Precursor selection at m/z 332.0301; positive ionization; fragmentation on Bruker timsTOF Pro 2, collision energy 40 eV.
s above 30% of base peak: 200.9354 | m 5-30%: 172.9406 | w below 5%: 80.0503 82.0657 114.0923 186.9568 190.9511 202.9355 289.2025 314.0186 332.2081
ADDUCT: [M+H]+
FORMULA: C13H15BrFNO3
FRAGMENTS: 200.9354 C7H3BrFO+; 172.9406 C6H3BrF+
GROUPS: amide, alcohol, methoxy, benzene ring, pyrrolidine, aryl fluoride, aryl bromide
SMILES: COC1CC(CO)N(C(=O)c2ccc(F)c(Br)c2)C1
